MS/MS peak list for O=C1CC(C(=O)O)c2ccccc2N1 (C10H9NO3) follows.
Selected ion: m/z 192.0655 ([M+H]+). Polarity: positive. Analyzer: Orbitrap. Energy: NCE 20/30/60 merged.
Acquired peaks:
146.060:999 128.049:445 91.054:102 192.065:83 118.065:47 132.044:39 95.049:31 104.049:25
